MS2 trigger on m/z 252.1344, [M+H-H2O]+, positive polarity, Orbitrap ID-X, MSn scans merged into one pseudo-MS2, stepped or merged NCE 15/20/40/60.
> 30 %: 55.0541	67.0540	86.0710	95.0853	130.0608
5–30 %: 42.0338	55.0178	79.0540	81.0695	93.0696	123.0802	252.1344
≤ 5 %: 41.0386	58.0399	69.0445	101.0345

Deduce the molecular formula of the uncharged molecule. C12H19N3O4. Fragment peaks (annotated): 130.0608 C4H8N3O2+; 95.0853 C7H11+; 67.0540 C5H7+. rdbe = 5. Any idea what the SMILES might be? C(=O)(CC1(O)CCCCC1)NCCc1nc(=O)o[nH]1.
